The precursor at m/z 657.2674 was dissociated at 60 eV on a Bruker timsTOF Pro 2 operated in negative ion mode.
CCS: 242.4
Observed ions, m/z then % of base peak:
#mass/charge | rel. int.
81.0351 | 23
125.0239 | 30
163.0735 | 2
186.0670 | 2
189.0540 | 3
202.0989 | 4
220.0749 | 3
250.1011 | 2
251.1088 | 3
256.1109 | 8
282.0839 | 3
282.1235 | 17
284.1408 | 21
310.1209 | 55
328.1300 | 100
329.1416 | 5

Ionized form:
[2M-H]-
Molecular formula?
C17H19N3O4
MS2 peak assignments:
328.1300 C17H18N3O4-, 310.1209 C17H16N3O3-, 125.0239 C6H5O3-
Functional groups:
carboxylic acid; amide; methoxy; benzene ring; pyrazole
Elucidated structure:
COc1ccc(Cn2nccc2NC(=O)C2CCC2C(=O)O)cc1
Name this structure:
rac-(1R,2R)-2-({1-[(4-methoxyphenyl)methyl]-1H-pyrazol-5-yl}carbamoyl)cyclobutane-1-carboxylic acid
